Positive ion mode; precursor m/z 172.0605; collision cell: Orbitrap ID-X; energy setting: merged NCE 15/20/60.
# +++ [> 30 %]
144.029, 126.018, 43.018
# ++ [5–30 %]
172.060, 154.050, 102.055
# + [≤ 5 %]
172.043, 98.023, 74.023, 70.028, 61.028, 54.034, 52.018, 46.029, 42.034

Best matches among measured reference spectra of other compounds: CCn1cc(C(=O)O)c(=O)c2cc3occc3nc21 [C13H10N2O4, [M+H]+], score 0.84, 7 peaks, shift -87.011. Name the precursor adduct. [M+H]+. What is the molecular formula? C7H9NO4. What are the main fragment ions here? 154.050 C7H8NO3+, 144.029 C5H6NO4+, 126.018 C5H4NO3+, 54.034 C3H4N+, 43.018 C2H3O+. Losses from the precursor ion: H2O (water) to 154.050; C2H4 (ethylene) to 144.029; C2H6O (ethanol) to 126.018. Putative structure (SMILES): CCOc1oc(C)nc1C(=O)O.
